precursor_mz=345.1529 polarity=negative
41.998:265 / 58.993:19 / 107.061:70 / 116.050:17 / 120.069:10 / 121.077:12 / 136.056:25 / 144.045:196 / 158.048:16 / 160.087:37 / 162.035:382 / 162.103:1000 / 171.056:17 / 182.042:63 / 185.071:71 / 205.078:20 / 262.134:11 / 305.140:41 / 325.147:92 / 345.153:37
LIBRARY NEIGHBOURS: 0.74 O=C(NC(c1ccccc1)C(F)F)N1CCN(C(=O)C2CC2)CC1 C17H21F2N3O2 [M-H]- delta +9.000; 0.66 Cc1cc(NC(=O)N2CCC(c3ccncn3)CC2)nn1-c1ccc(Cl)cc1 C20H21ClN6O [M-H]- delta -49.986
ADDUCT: [M-H]-
CANDIDATE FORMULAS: C12H22N6O6 (+0.3 ppm), C18H20F2N4O (-1.0 ppm), C15H27ClN4OS (+2.2 ppm); 28 CHNOPSFCl formulas within 5 ppm
FORMULA: C18H20F2N4O
FRAGMENTS: 162.103 C9H12N3-, 144.045 C9H6NO-, 41.998 CNO-
DIAGNOSTIC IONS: 41.998 = cyanate
SMILES: O=C(NC(c1ccccc1)C(F)F)N1CCn2nc(C3CC3)cc2C1
INSTRUMENT: Orbitrap ID-X
COLLISION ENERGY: 30% (normalized)
